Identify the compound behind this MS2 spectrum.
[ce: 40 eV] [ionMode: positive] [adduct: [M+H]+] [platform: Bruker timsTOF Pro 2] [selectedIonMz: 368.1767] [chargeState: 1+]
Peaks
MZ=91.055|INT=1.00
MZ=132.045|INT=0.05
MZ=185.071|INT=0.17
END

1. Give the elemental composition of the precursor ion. C24H22N3O+
2. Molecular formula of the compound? C24H21N3O
3. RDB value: 16
4. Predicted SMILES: O=C(Nc1ccccc1Cc1ccccc1)c1cnn(Cc2ccccc2)c1
